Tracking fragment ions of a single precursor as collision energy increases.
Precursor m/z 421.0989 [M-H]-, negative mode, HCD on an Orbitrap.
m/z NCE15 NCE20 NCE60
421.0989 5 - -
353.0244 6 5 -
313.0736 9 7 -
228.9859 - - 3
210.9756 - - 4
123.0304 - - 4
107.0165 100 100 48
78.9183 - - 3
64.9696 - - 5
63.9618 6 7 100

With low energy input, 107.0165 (C3H7O2S-) is the prominent product ion; with high energy input, 63.9618 (O2S-) is.
Fragments	107.0165 C3H7O2S-; 63.9618 O2S-
Formula	C20H23ClN2O4S
Smiles	CCCS(=O)(=O)N1CCCc2cc(NC(=O)c3cc(Cl)ccc3OC)ccc21
